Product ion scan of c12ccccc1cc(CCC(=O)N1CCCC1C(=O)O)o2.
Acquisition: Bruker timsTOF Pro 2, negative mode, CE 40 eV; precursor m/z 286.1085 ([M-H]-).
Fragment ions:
114.056;999 <C5H8NO2->
117.034;90 <C8H5O->
136.075;30 <C8H10NO->
143.050;40 <C10H7O->
242.119;95 <C15H16NO2->
CCS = 172.8
